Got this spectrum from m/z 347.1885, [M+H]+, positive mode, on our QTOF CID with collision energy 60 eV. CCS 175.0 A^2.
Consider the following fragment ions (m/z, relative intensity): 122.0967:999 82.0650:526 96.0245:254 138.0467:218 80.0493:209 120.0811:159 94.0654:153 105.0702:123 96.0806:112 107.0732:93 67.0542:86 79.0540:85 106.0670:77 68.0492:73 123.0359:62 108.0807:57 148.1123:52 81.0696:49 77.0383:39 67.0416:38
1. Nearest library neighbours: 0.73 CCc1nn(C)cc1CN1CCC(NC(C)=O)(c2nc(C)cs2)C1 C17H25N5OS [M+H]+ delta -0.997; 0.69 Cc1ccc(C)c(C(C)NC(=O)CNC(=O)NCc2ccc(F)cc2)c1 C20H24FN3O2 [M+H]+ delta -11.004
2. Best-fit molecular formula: C18H23FN4O2
3. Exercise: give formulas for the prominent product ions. 122.0967 C8H12N+, 96.0245 C5H3FN+, 82.0650 C5H8N+
4. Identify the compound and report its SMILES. OC1(CN2CCC(Cc3nc(-c4ccc(F)cn4)no3)CC2)CCC1
5. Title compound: 1-[(4-{[3-(5-fluoropyridin-2-yl)-1,2,4-oxadiazol-5-yl]methyl}piperidin-1-yl)methyl]cyclobutan-1-ol
